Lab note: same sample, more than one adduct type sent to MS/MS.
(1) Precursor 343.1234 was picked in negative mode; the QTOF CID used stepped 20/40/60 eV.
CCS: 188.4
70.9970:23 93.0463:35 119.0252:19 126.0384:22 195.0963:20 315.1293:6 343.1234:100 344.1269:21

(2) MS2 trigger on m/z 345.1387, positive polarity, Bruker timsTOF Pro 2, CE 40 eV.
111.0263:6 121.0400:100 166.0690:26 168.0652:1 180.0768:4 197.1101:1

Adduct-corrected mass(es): 344.1307 from 343.1234 as [M-H]-; 344.1314 from 345.1387 as [M+H]+.
Q: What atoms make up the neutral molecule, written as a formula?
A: C17H20N4O2S
Q: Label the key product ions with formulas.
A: from the [M+H]+ precursor, 180.0768 C8H10N3O2+, 166.0690 C9H12NS+, 121.0400 C6H5N2O+, 111.0263 C6H7S+
Q: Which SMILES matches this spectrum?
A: CCc1nc2c(s1)C(N(C)C(=O)C(=O)Nc1cccnc1)CCC2
